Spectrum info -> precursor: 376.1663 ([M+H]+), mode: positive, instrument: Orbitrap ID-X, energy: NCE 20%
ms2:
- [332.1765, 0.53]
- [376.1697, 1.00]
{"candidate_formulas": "C15H27ClN5O2P (-0.2 ppm), C19H22FN3O4 (-1.1 ppm), C14H31ClFN3OS2 (+2.4 ppm), C21H26ClNO3 (-2.9 ppm); 43 CHNOPSFCl formulas within 5 ppm", "formula": "C19H22FN3O4", "fragments": "332.1765 C18H23FN3O2+", "smiles": "COc1c(N2CCNC(C)C2)c(F)cc2c(=O)c(C(=O)O)cn(C3CC3)c12", "name": "Gatifloxacin"}
